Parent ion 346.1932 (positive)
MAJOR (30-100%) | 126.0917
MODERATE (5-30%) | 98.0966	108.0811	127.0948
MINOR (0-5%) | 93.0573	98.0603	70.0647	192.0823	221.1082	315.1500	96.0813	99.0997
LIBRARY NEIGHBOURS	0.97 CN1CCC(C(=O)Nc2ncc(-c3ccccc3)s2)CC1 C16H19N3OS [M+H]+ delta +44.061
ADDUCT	[M+H]+
FORMULA	C19H24FN3O2
RDBE	9
SMILES	c1cc(F)cc2oc(C3CCCN(C(=O)C4CCN(C)CC4)C3)nc12
INSTRUMENT	Bruker timsTOF Pro 2
COLLISION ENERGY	40 eV
CCS	174.8
